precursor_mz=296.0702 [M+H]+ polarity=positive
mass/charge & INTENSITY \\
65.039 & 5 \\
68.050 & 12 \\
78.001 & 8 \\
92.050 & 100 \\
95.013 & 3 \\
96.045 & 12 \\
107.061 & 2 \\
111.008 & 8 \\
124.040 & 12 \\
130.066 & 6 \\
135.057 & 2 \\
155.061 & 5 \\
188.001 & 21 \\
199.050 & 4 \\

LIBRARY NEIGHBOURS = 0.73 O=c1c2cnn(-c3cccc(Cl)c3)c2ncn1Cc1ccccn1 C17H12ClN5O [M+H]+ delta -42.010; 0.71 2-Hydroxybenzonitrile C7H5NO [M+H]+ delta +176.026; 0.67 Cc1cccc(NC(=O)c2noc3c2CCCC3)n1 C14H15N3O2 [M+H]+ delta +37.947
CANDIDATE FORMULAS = C12H10F5NO2 (-0.8 ppm), C12H13N3O4S (+0.8 ppm), C11H16F2NO2PS (+7.4 ppm), C8H6F5N7 (+8.3 ppm), C14H11F2NO4 (-9.1 ppm); 51 CHNOPSFCl formulas within 10 ppm
FORMULA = C12H13N3O4S
SMILES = CNS(=O)(=O)c1ccc(C(=O)NCc2ccccn2)o1
INSTRUMENT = Bruker timsTOF Pro 2
COLLISION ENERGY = 40 eV
CCS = 170.3
